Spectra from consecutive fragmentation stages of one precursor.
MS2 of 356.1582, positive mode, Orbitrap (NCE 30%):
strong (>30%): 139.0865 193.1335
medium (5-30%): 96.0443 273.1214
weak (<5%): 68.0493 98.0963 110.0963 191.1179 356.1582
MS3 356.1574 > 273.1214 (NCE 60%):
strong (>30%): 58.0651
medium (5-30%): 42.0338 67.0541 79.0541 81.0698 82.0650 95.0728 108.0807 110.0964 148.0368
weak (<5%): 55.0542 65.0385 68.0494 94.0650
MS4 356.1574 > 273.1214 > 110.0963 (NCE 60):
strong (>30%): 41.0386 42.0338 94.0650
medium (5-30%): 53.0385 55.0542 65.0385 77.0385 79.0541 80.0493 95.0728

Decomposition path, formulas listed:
C17H21F3N3O2+ -(C4H5NO)-> C13H16F3N2O+ -(C6H4F3NO)-> C7H12N+
1. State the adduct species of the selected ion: [M+H]+
2. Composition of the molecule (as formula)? C17H20F3N3O2
3. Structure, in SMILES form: Cc1cc(CN2CCCC(COc3ncccc3C(F)(F)F)C2)on1
